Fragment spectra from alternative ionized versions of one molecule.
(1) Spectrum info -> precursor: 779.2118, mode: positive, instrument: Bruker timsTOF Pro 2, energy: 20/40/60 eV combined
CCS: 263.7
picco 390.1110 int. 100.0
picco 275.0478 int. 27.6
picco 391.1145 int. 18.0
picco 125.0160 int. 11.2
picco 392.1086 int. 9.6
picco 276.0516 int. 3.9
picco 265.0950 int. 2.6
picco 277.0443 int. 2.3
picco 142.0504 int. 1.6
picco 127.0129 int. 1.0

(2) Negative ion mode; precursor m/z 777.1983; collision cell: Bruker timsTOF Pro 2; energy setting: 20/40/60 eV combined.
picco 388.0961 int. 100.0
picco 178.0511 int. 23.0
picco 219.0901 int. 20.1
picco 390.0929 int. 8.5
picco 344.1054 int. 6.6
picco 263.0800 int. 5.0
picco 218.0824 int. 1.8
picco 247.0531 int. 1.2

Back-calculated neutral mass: 389.1023 from 779.2118 as [2M+H]+; 389.1028 from 777.1983 as [2M-H]-.
Empirical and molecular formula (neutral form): C20H20ClNO5. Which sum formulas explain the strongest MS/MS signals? from the [2M-H]- precursor, 388.0961 C20H19ClNO5-; 344.1054 C19H19ClNO3-; 178.0511 C9H8NO3-. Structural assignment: COc1cc(C(=O)N2CCC(C(=O)O)C2)ccc1OCc1ccc(Cl)cc1.
